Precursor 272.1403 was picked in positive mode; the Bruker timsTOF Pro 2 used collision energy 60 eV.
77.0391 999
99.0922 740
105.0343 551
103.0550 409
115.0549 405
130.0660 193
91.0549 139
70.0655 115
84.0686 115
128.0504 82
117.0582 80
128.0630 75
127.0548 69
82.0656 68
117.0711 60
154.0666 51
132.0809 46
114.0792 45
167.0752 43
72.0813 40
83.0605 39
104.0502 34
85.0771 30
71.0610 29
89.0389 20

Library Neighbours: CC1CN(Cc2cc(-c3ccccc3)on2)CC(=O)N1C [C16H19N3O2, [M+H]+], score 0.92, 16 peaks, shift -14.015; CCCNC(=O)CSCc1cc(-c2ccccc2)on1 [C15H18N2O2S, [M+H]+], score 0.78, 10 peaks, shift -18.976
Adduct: [M+H]+
Formula: C15H17N3O2
Precursor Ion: C15H18N3O2+
Groups: lactam, tertiary amine, benzene ring, piperazine
Name: 6-methyl-4-[(5-phenyl-1,2-oxazol-3-yl)methyl]piperazin-2-one
Smiles: CC1CN(Cc2cc(-c3ccccc3)on2)CC(=O)N1
